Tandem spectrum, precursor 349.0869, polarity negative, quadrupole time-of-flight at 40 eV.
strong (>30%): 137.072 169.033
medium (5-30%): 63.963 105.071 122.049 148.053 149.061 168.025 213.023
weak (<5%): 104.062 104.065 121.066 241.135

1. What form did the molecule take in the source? [M-H]-
2. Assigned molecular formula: C16H18N2O5S
3. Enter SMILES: Cc1cc(S(=O)(=O)Nc2c(C)ccn(C)c2=O)cc(C(=O)O)c1C
